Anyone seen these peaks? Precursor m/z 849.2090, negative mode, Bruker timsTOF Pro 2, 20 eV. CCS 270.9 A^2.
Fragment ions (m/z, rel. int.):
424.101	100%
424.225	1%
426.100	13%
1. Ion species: [2M-H]-
2. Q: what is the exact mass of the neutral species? 425.1079
3. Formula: C18H23N3O5S2
